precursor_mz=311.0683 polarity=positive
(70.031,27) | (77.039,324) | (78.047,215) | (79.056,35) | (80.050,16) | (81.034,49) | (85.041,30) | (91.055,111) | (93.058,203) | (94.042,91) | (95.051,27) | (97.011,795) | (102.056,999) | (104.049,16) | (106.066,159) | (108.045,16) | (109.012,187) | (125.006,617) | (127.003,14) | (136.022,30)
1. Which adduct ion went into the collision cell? [M+H]+
2. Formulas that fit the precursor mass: C9H7F5N6O (+2.8 ppm), C11H13F3N2O3S (+3.6 ppm), C21H10O3 (-6.4 ppm), C14H10N6OS (-8.6 ppm), C19H15ClS (+8.8 ppm); 76 CHNOPSFCl formulas within 10 ppm
3. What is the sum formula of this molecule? C11H13F3N2O3S
4. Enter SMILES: COC(=O)NCCN=S(=O)(c1ccccc1)C(F)(F)F
5. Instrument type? Bruker timsTOF Pro 2
6. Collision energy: 60 eV
